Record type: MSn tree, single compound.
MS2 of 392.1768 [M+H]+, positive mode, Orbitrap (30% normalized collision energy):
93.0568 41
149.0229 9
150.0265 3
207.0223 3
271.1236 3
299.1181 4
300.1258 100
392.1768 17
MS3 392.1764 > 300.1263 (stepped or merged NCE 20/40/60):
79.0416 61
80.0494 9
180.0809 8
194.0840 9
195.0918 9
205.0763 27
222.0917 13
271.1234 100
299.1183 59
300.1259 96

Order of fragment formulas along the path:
C26H22N3O+ -(C6H6N)-> C20H16N2O+
formula: C26H21N3O
smiles: O=C1N(c2ccccc2)c2ccccc2C1(Cc1ccncc1)Cc1ccncc1
name: Linopirdine
